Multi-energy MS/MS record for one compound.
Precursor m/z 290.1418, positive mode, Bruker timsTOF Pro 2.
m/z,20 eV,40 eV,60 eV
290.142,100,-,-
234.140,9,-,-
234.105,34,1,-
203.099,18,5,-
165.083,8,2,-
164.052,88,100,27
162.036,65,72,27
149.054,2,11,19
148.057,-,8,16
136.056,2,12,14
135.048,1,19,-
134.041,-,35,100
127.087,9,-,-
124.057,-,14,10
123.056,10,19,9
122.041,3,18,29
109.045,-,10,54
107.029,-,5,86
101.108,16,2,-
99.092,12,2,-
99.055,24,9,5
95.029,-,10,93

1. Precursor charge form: [M+H]+
2. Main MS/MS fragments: 109.045 C7H6F+; 101.108 C5H13N2+; 99.092 C5H11N2+; 99.055 C4H7N2O+; 95.029 C6H4F+
3. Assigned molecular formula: C14H16FN5O
4. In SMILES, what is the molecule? CN(C(=O)c1cn(-c2ccc(F)cc2)nn1)C1CCNC1
